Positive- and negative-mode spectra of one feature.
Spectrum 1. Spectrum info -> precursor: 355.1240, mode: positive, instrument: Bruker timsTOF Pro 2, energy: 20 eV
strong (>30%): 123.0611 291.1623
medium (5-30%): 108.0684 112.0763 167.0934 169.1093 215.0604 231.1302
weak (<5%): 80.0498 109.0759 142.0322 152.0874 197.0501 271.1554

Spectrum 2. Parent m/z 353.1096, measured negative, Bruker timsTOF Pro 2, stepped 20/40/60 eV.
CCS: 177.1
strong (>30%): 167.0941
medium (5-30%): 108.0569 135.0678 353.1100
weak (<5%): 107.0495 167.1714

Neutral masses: 354.1167 from 355.1240 as [M+H]+; 354.1169 from 353.1096 as [M-H]-.
{"formula": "C15H19FN4O3S", "fragments": "from the [M+H]+ precursor, 123.0611 C8H8F+, 108.0684 C6H8N2+, 80.0498 C5H6N+", "smiles": "COC1CN(S(=O)(=O)Cc2ccc(C)cc2F)CC1c1c[nH]nn1"}
